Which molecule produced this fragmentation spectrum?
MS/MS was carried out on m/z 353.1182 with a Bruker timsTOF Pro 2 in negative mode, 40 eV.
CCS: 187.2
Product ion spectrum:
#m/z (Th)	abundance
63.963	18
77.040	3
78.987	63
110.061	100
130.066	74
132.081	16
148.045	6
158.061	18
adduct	[M+HCOO]-
formula	C15H20N2O3S
smiles	O=S1(=O)CC(C)C(NC(=O)NC2CC2c2ccccc2)C1
name	1-[(3S,4R)-4-methyl-1,1-dioxo-1lambda6-thiolan-3-yl]-3-[(1R,2S)-2-phenylcyclopropyl]urea
